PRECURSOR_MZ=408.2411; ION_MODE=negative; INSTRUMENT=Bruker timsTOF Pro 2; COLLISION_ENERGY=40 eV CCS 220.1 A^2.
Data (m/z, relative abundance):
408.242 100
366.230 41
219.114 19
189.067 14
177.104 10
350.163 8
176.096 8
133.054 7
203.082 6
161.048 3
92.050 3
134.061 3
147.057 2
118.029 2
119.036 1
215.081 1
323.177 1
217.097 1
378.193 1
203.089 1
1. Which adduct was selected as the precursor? [M-H]-
2. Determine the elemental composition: C23H31N5O2
3. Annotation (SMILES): CCCN(C(=O)c1ccc(NC(C)=O)cc1)C1CCN(c2cc(C)nc(C)n2)CC1
4. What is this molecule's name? N-[1-(2,6-dimethylpyrimidin-4-yl)piperidin-4-yl]-4-acetamido-N-propylbenzamide
